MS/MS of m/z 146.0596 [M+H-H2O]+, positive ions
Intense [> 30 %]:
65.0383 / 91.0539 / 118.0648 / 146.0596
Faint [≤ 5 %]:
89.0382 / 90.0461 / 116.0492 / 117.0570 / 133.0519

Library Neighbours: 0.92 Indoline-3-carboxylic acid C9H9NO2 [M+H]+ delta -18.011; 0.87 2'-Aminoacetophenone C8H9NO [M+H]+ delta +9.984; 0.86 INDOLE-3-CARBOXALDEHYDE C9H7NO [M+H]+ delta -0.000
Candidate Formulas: C4H10ClN5 (+2.5 ppm), C9H9NO2 (-2.7 ppm)
Formula: C9H9NO2
Fragments: 118.0648 C8H8N+, 117.0570 C8H7N+, 116.0492 C8H6N+, 91.0539 C7H7+
Diagnostic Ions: 91.0539 = benzyl/tropylium
Smiles: c1ccc(C(=O)O)c2c1CCN2
Instrument: Orbitrap ID-X
Collision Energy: merged NCE 20/30/45/60
